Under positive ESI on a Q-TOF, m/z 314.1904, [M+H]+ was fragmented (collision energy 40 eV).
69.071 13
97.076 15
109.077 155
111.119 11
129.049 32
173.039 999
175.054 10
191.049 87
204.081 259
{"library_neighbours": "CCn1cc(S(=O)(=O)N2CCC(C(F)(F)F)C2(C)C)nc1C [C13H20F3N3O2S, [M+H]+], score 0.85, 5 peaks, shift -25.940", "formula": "C15H27N3O2S", "rdbe": "4", "smiles": "CCn1cc(S(=O)(=O)N(C)C2CCC(C)(C)CC2)nc1C"}
